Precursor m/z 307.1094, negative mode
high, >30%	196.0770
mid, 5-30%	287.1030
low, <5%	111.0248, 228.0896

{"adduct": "[M-H]-", "neutral_mass": "308.1172", "candidate_formulas": "C12H22Cl2N4O (-1.3 ppm), C15H17FN2O4 (-1.8 ppm), C8H14F2N8O3 (+3.2 ppm), C10H20N4O5S (+4.0 ppm), C14H20F3O2P (+4.5 ppm); 24 CHNOPSFCl formulas within 5 ppm", "formula": "C15H17FN2O4", "fragments": "287.1030 C15H15N2O4-; 228.0896 C13H12N2O2-", "smiles": "CCCN(C(=O)c1c(O)cccc1F)C1CC(=O)N(C)C1=O", "instrument": "Orbitrap ID-X", "collision_energy": "NCE 15"}
